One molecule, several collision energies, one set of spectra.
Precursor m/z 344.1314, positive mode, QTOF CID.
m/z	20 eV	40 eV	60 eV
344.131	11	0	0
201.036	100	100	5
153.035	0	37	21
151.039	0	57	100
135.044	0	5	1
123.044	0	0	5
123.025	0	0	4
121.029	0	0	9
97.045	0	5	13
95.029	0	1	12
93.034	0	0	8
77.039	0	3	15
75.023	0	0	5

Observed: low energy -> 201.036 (C9H7F2O3+) base peak; high energy -> 151.039 (C8H7O3+) base peak.
Question: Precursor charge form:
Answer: [M+H]+
Question: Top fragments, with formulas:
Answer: 201.036 C9H7F2O3+, 153.035 C8H6FO2+, 151.039 C8H7O3+, 77.039 C6H5+
Question: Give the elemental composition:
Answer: C16H19F2NO5
Question: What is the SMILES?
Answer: CC1CC(C(=O)O)CN(Cc2cc3c(cc2OC(F)F)OCO3)C1
